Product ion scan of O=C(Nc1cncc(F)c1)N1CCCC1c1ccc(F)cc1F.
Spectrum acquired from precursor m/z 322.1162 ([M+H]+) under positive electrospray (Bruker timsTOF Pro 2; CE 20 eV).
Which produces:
**big peaks (over 30%)** 139.0306	167.0671	184.0938	322.1169
CCS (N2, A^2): 172.9
